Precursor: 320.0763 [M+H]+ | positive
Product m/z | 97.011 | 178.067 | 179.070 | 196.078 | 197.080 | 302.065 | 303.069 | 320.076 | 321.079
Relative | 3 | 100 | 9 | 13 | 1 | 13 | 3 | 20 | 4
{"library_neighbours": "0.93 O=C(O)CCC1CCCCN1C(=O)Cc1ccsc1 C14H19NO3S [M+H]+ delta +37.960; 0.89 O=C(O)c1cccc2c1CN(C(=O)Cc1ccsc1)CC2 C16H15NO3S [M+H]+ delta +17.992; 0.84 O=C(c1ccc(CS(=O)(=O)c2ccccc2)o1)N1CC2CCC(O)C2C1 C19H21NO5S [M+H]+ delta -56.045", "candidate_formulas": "C9H20ClFN3O2PS (+1.2 ppm), C16H14FNO3S (+3.7 ppm), C9H15ClN7O2P (-7.3 ppm), C10H17Cl2F2N3O2 (+7.6 ppm), C9H11F2N7O2S (+8.5 ppm); 66 CHNOPSFCl formulas within 10 ppm", "formula": "C16H14FNO3S", "precursor_ion": "C16H15FNO3S+", "fragments": "302.065 C16H13FNO2S+; 196.078 C10H11FNO2+; 178.067 C10H9FNO+", "smiles": "c1(C(=O)O)ccc(F)c2c1CN(C(=O)Cc1ccsc1)CC2", "instrument": "Bruker timsTOF Pro 2", "collision_energy": "20 eV", "ccs": "170.4"}
